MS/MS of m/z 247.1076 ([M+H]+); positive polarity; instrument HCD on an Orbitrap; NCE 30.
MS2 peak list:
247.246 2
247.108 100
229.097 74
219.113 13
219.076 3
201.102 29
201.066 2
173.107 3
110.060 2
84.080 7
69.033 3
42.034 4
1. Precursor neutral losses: H2O (water) to 229.097, CO (carbon monoxide) to 219.113, C2H4 (ethylene) to 219.076, CH2O2 (formic acid (or H2O + CO)) to 201.102
2. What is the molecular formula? C13H14N2O3
3. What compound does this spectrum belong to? 3-(3,5-dimethyl-1H-pyrazol-1-yl)-4-methoxybenzoic acid
4. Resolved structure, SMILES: COc1ccc(C(=O)O)cc1-n1nc(C)cc1C
